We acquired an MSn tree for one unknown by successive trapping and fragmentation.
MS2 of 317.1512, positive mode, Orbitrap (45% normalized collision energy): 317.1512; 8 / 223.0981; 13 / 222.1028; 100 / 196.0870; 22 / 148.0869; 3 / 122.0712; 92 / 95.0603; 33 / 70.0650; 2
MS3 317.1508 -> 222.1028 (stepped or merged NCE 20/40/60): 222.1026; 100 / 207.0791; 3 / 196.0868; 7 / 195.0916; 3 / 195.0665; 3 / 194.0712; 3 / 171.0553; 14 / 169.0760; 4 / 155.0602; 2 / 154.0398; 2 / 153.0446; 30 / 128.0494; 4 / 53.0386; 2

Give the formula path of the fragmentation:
C18H17N6+ -(C4H5N3)-> C14H12N3+
What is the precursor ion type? [M+H]+. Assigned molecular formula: C18H16N6. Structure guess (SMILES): N#Cc1cc2ccccc2nc1N1CCN(c2ccncn2)CC1.
